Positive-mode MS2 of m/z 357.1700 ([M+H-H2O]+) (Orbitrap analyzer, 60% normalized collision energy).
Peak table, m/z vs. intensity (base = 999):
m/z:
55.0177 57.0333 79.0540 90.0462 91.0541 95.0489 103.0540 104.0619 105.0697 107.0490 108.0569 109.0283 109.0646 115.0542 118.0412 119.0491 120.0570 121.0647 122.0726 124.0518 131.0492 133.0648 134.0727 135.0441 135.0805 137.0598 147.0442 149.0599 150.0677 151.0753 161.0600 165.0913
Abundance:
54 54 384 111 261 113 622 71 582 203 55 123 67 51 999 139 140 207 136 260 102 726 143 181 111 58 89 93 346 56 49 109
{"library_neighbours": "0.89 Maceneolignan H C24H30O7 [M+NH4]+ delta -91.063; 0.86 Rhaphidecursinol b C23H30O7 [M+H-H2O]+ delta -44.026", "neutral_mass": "374.1729", "formula": "C21H26O6", "precursor_ion": "C21H25O5+", "diagnostic_ions": "107.0490 = hydroxybenzyl, 91.0541 = benzyl/tropylium", "class": "Lignans, neolignans and related compounds", "name": "Myrislignan", "smiles": "C=CCc1cc(OC)c(OC(C)C(O)c2ccc(O)c(OC)c2)c(OC)c1", "main_family": "Myristicaceae"}
